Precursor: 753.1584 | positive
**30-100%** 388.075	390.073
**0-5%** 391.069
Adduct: [2M+Na]+
Formula: C18H20ClNO3S
Instrument: Bruker timsTOF Pro 2
Collision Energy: 20/40/60 eV combined
Ccs: 259.2
